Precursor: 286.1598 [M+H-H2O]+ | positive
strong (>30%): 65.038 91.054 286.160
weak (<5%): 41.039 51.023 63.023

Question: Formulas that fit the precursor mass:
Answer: C13H23ClFN5 (+1.6 ppm), C21H21NO (+2.6 ppm), C13H22F5NO (+3.1 ppm), C15H23F2NO3 (-5.0 ppm); 12 CHNOPSFCl formulas within 5 ppm
Question: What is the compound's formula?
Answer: C21H21NO
Question: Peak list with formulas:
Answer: 91.054 C7H7+
Question: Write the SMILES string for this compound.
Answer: OC(c1ccccc1)C(NCc1ccccc1)c1ccccc1
Question: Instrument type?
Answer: Orbitrap ID-X, MSn scans merged into one pseudo-MS2
Question: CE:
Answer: NCE 20/30/40/60 merged
